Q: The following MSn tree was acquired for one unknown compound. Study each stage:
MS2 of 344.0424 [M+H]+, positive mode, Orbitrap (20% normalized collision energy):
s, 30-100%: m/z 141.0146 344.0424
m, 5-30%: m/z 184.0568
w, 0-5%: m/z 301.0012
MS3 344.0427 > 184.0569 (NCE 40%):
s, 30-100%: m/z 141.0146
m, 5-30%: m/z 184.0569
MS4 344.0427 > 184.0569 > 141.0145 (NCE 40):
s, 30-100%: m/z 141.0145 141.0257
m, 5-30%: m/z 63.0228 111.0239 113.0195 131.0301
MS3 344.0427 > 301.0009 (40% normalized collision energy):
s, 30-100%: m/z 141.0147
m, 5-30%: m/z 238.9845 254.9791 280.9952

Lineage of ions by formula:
C14H13ClF2N3OS+ -(C5H5ClN2S)-> C9H8F2NO+ -(C2H5N)-> C7H3F2O+
C14H13ClF2N3OS+ -(C2H5N)-> C12H8ClF2N2OS+
Suggest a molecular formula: C14H12ClF2N3OS
Identify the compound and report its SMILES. c1ccc(F)c(C(=O)N2CCN(c3ncc(Cl)s3)CC2)c1F
